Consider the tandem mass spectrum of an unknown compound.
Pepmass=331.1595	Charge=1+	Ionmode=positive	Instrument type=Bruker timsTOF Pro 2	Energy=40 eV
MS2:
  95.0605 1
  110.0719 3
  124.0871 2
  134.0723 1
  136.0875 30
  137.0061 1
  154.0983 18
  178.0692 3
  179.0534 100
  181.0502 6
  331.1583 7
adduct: [M+H]+
formula: C17H22N4OS
groups: amide, thiophene
smiles: Cc1nnc2n1CC(NC(=O)c1cc3c(s1)CCC(C)C3)CC2
